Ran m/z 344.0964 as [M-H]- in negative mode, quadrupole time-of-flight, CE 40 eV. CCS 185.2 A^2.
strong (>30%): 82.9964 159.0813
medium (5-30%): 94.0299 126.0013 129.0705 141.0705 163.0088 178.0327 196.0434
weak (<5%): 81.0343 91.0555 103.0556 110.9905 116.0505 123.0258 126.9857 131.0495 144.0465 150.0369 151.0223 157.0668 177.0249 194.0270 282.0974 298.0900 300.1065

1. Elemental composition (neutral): C18H19NO4S
2. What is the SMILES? OCC1(CNC(=O)c2csc(C(=O)O)c2)CCC1c1ccccc1
